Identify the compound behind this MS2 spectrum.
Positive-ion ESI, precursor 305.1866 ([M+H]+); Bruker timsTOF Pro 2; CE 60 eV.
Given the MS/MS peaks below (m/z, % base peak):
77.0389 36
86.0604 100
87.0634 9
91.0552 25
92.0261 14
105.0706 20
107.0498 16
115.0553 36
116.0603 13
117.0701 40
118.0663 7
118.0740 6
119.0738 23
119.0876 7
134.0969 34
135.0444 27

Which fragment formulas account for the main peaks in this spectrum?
117.0701 C9H9+; 86.0604 C4H8NO+; 77.0389 C6H5+
Assign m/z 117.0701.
C9H9+
Q: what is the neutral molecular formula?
C17H24N2O3
Number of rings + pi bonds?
7
Detected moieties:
amide; secondary amine; benzene ring; morpholine
Give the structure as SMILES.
Cc1ccccc1C1CN(C(=O)C2CNCCO2)C(C)CO1
